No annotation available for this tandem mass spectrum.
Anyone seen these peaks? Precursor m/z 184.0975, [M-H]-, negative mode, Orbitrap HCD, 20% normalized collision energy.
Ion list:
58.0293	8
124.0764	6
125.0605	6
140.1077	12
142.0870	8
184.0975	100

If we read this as [M-H]-, the neutral should be 184.0975 + 1.0073 = 185.1048 Da.
C9H15NO3 (-2.3 ppm, RDBE 3) is the single formula within the 5 ppm limit.
Taking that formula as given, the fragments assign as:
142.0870 C7H12NO2-, loss of ketene (C2H2O)
140.1077 C8H14NO-, loss of carbon dioxide (CO2)
125.0605 C7H9O2-, loss of C2H5NO
124.0764 C7H10NO-, loss of C2H4O2
58.0293 C2H4NO-, loss of C7H10O2
Possible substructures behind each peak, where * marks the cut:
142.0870 *NC1CCC(C(=O)O)CC1
140.1077 *C1CCC(NC(C)=O)CC1
125.0605 *C1CCC(C(=O)O)CC1
58.0293 *NC(C)=O
Taken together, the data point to CC(=O)NC1CCC(C(=O)O)CC1 (C9H15NO3).
